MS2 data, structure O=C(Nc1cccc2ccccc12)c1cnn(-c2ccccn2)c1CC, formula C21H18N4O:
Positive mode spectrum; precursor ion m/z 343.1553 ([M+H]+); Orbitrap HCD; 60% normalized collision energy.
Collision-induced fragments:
30-100% at m/z 145.0759 172.0870 [C10H10N3+] 200.0821 [C11H10N3O+].
5-30% at m/z 96.0441 131.0602 144.0806 [C10H10N+] 155.0603 [C10H7N2+] 157.0634 [C9H7N3+] 173.0712.
0-5% at m/z 68.0493 78.0337 [C5H4N+] 105.0445 [C6H5N2+] 117.0571 119.0602 132.0681 133.0758 143.0729 [C10H9N+] 145.0397 171.0793 [C10H9N3+] 185.0586 [C10H7N3O+].
